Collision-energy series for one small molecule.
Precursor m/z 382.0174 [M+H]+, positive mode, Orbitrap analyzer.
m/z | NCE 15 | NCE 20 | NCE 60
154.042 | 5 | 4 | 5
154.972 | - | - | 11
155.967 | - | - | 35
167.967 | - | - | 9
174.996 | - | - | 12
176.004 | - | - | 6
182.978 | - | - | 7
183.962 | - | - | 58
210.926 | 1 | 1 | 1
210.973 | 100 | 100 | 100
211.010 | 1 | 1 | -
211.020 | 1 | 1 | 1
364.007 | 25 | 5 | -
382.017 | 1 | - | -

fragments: 364.007 C16H12Cl2N3OS+; 210.973 C8H4ClN2OS+; 174.996 C8H3N2OS+
formula: C16H13Cl2N3O2S
smiles: O=C(NCC(O)c1cccc(Cl)c1)c1cn[nH]c1-c1ccc(Cl)s1
